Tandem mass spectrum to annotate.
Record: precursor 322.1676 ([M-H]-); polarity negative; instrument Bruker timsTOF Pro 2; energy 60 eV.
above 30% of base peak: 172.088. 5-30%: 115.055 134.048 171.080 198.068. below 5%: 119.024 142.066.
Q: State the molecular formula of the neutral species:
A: C18H21N5O
Q: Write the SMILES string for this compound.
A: Cc1ccccc1-c1cc(NC(=O)Cc2c(C)nn(C)c2C)[nH]n1
